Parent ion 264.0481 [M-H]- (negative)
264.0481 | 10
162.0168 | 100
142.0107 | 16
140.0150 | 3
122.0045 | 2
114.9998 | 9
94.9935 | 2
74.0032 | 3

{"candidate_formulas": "C13H9F2NO3 (+1.2 ppm), C6H9F2N7OS (-1.4 ppm), C10H10F3NO4 (-3.1 ppm), C8H13ClFN5S (-3.9 ppm); 15 CHNOPSFCl formulas within 5 ppm", "formula": "C10H10F3NO4", "fragments": "162.0168 C6H3F3NO-, 142.0107 C6H2F2NO-, 74.0032 C5N-", "smiles": "CC(O)(Cn1cc(C(F)(F)F)ccc1=O)C(=O)O", "instrument": "Orbitrap ID-X", "collision_energy": "NCE 20/30/60 merged"}
